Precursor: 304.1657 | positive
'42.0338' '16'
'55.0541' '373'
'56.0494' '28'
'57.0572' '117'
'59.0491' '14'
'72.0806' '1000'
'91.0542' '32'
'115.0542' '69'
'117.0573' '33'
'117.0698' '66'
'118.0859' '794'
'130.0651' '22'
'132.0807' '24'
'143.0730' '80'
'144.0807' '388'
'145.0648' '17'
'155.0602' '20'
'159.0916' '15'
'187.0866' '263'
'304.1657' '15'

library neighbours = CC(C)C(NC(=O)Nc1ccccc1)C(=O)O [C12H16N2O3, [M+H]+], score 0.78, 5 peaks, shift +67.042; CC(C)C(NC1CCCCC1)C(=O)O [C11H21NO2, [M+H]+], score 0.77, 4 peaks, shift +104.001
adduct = [M+H]+
candidate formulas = C16H21N3O3 (+0.4 ppm), C13H25ClF3NO (+2.5 ppm), C10H22N7O2P (+3.8 ppm); 11 CHNOPSFCl formulas within 5 ppm
formula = C16H21N3O3
rdbe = 8
class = Organic acids and derivatives / Carboxylic acids and derivatives
smiles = CC(C)C(NC(=O)NCCc1c[nH]c2ccccc12)C(=O)O
instrument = Orbitrap ID-X, MSn scans merged into one pseudo-MS2
collision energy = merged NCE 15/20/40/60
